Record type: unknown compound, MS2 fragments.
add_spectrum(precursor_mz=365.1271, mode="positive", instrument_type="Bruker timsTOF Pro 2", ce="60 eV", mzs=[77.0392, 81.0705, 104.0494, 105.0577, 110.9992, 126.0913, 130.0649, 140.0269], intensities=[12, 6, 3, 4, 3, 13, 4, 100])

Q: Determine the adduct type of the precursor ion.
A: [M+H]+
Q: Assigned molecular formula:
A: C18H21ClN2O4
Q: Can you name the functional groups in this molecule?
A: carboxylic acid, amide, lactam, benzene ring, aryl chloride
Q: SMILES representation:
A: O=C(O)C1CCC(NC(=O)C2CC(=O)N(c3ccccc3Cl)C2)CC1
Q: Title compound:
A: 4-[1-(2-chlorophenyl)-5-oxopyrrolidine-3-amido]cyclohexane-1-carboxylic acid
